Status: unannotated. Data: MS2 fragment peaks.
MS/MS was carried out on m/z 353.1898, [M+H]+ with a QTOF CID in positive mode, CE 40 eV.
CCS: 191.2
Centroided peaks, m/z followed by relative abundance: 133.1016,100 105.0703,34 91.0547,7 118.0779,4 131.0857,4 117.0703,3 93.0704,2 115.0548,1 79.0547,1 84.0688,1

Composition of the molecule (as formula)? C18H28N2O3S
Tentative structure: CC(C)c1ccc(CN2CCN(C3CS(=O)(=O)CC3O)CC2)cc1
